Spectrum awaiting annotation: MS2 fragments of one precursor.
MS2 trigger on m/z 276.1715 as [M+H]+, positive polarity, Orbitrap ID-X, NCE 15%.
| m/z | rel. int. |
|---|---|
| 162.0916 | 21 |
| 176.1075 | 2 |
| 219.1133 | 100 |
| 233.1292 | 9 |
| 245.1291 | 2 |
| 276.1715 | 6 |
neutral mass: 275.1634
precursor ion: C15H22N3O2+
fragments: 233.1292 C13H17N2O2+; 219.1133 C12H15N2O2+; 162.0916 C10H12NO+
formula: C15H21N3O2
np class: Alkaloids; Tryptophan alkaloids; Pyrroloindole alkaloids
name: physostigmine
smiles: CNC(=O)Oc1ccc2c(c1)C1(C)CCN(C)C1N2C
reported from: Physostigma venenosum, Streptomyces griseofuscus, Streptomyces albospinus
